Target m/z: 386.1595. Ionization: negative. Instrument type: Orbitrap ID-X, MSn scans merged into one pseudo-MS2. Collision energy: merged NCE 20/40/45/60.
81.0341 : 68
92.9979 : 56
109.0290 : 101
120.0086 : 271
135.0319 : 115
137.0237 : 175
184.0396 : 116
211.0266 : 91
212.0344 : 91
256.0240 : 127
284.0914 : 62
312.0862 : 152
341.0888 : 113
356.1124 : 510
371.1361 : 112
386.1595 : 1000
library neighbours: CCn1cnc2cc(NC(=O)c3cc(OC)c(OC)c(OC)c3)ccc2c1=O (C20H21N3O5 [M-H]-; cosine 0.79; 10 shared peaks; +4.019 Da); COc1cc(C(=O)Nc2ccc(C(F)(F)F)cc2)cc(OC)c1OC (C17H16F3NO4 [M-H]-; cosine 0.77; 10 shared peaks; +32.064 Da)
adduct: [M-H]-
candidate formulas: C22H26FNO2S (-0.1 ppm), C11H27Cl2N9O2 (+0.8 ppm), C15H29ClF2N3O2P (+3.6 ppm), C21H25NO6 (-3.6 ppm), C9H23ClF5N9 (-4.5 ppm); 41 CHNOPSFCl formulas within 5 ppm
formula: C21H25NO6
neutral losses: CH3 (a methyl radical) to 371.1361
smiles: COc1cc(C(=O)Nc2ccc(C(=O)OCC(C)C)cc2)cc(OC)c1OC
name: Isobutyl 4-(3,4,5-trimethoxybenzamido)benzoate
